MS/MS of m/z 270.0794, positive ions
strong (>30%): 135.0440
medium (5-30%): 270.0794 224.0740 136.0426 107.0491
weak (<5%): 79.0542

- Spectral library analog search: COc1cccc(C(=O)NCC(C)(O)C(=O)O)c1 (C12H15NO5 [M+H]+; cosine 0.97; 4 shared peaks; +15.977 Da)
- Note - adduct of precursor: [M+H]+
- Formulas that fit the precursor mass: C12H15NO4S (-0.2 ppm), C10H17F2NOS2 (+0.6 ppm), C7H16ClN5O2S (+3.0 ppm), C11H13FN3O2P (-3.0 ppm), C13H8FN5O (+3.1 ppm); 11 CHNOPSFCl formulas within 5 ppm
- Give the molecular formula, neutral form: C12H15NO4S
- Write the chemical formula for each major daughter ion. 224.0740 C11H14NO2S+, 136.0426 C4H10NO2S+, 135.0440 C8H7O2+, 107.0491 C7H7O+
- how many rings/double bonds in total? 6
- Functional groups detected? carboxylic acid, sulfone, tertiary amine, benzene ring
- SMILES: O=C(O)C(c1ccccc1)N1CCS(=O)(=O)CC1
- Which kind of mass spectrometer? Orbitrap ID-X
- Which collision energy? NCE 20
